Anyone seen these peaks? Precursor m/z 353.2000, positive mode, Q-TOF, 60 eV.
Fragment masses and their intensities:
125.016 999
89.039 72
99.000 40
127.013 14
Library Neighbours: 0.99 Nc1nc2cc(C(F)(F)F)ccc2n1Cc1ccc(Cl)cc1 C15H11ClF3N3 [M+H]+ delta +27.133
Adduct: [M+H]+
Formula: C19H29ClN2O2
Precursor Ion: C19H30ClN2O2+
Fragments: 125.016 C7H6Cl+; 89.039 C7H5+
Smiles: CCN(Cc1ccccc1Cl)C(=O)NCC1CCOC1C(C)(C)C
Name: 3-{[(2S,3R)-2-tert-butyloxolan-3-yl]methyl}-1-[(2-chlorophenyl)methyl]-1-ethylurea
